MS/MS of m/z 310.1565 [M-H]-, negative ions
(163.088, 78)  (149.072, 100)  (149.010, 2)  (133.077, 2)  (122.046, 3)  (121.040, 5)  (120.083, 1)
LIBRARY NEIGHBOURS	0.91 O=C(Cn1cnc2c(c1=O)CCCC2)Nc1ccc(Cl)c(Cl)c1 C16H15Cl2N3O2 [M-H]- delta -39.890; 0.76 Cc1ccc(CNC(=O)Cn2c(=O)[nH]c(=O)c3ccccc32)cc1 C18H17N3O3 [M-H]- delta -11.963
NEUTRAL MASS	311.1634
FORMULA	C18H21N3O2
SMILES	Cc1ccc(C)c(NC(=O)Cn2cnc3c(c2=O)CCCC3)c1
INSTRUMENT	Bruker timsTOF Pro 2
COLLISION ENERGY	40 eV
CCS	182.9
